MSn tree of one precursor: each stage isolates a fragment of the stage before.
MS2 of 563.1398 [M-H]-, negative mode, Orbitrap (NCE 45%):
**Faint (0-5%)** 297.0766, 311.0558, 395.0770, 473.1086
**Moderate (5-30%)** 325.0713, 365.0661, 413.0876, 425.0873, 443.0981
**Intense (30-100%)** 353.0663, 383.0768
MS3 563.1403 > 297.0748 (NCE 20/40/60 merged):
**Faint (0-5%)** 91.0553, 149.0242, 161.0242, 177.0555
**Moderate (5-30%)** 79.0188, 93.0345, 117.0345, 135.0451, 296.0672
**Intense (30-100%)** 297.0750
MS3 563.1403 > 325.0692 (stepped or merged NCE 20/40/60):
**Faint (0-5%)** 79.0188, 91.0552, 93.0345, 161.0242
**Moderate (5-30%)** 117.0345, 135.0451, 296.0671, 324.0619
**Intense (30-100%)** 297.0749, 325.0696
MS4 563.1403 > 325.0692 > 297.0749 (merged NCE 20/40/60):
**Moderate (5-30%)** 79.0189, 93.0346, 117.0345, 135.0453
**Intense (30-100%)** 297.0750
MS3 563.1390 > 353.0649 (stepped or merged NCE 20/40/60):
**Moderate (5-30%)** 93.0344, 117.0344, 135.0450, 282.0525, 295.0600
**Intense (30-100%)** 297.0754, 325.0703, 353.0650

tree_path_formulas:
C26H27O14- -(C9H14O9)-> C17H13O5-
C26H27O14- -(C8H14O8)-> C18H13O6- -(CO)-> C17H13O5-
C26H27O14- -(C7H14O7)-> C19H13O7-
FORMULA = C26H28O14
NP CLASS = Shikimates and Phenylpropanoids; Flavonoids
SMILES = Oc1c(C2OCC(O)C(O)C2O)c(O)c(C2OC(CO)C(O)C(O)C2O)c2oc(-c3ccc(O)cc3)cc(=O)c12
NAME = Vicenin-1
REPORTED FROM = Passiflora incarnata, Vicia faba, Vitex polygama and others
